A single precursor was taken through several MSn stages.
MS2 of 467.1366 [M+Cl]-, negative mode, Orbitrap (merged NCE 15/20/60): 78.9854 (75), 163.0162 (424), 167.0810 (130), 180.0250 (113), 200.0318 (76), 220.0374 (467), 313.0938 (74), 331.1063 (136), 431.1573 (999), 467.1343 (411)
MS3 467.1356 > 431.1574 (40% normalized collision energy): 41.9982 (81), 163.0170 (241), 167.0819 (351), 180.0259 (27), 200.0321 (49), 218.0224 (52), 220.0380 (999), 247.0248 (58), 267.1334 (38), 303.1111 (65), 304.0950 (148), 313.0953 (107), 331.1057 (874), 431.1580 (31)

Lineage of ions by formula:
C20H24ClF4N2O4- -(ClH)-> C20H23F4N2O4-
FORMULA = C20H24F4N2O4
SMILES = CC(C)(C)OC(=O)N1CCC(C(=O)NCC(=O)c2ccc(F)c(C(F)(F)F)c2)CC1
